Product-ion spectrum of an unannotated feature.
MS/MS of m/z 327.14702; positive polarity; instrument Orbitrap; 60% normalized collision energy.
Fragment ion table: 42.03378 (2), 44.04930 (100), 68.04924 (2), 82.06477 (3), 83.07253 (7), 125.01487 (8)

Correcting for [M+H]+, the parent compound comes out at 327.14702 - 1.0073 = 326.1397 Da.
5 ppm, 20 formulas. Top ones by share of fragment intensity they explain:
C16H23ClN2O3 +0.1 ppm, 100%
C15H23N2O4P +0.6 ppm, 100%
C15H15FN8 -1.9 ppm, 94%
C14H19FN4O4 +2.2 ppm, 100%
C17H18F4N2 -2.7 ppm, 94%
Peak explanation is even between C16H23ClN2O3 and C15H23N2O4P. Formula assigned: C16H23ClN2O3 (+0.1 ppm, RDBE 6).
Subformula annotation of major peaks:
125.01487 C7H6Cl+, loss of C9H18N2O3; chlorobenzyl
83.07253 C5H9N+, loss of C11H15ClNO3
82.06477 C5H8N+, loss of C11H16ClNO3
44.04930 C2H6N+, loss of C14H18ClNO3
Q: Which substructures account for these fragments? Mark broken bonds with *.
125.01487 *C(*)c1cccc(Cl)c1
83.07253 *C1CCCNC1
82.06477 *C1CCCNC1
Answer: C16H23ClN2O3, c1(Cl)cccc(C(OCCNC(=O)OC)C2CCCNC2)c1
